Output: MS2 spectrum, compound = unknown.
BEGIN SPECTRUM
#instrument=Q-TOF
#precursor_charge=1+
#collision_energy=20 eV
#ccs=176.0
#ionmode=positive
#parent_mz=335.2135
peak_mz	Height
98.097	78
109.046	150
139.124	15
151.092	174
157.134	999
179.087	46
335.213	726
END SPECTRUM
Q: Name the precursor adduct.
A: [M+H]+
Q: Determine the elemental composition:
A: C19H27FN2O2
Q: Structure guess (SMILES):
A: N(CC1CCN(C(=O)C(C)CCc2ccccc2F)CC1)C(C)=O
